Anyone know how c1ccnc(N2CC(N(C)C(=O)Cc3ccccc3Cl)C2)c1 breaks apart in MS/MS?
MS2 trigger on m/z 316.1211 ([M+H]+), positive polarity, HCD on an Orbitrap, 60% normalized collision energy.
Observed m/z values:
(44.0493,6)(C2H6N+)  (70.0648,10)(C4H8N+)  (78.0335,4)(C5H4N+)  (95.0601,4)(C5H7N2+)  (96.0441,16)(C5H6NO+)  (106.0648,5)(C7H8N+)  (107.0601,18)(C6H7N2+)  (110.0597,3)(C6H8NO+)  (116.0492,5)(C8H6N+)  (118.0523,3)(C7H6N2+)  (121.0757,3)(C7H9N2+)  (125.0150,32)(C7H6Cl+)  (132.0680,8)(C8H8N2+)  (133.0758,100)(C8H9N2+)  (134.0598,8)(C8H8NO+)  (151.0865,12)  (284.0962,2)
